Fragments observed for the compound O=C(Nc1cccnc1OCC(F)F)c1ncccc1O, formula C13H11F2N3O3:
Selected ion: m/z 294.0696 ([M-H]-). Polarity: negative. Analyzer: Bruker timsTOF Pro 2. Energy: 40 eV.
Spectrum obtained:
>30%: 108.0332	119.0253	135.0205	184.0520	212.0474 | 5-30%: 78.0343	94.0298	133.0409	156.0566	157.0411	168.0576	210.0669
